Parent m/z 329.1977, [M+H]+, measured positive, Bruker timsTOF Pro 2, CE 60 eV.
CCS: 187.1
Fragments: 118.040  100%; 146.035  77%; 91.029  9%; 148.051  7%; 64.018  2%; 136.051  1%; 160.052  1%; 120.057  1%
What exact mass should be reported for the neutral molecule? 328.1899. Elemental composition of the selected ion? C18H25N4O2+. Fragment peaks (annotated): 148.051 C7H6N3O+, 146.035 C7H4N3O+, 118.040 C6H4N3+. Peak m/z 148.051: C7H6N3O+. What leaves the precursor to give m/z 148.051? C11H19NO. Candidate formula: C18H24N4O2. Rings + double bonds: 9. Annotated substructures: amide; methoxy; pyridine; pyrazole. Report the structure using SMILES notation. COC1CC(N(C)C(=O)c2cnc3c(cnn3C3CCCC3)c2)C1. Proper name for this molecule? 1-cyclopentyl-N-methyl-N-[(1s,3s)-3-methoxycyclobutyl]-1H-pyrazolo[3,4-b]pyridine-5-carboxamide.
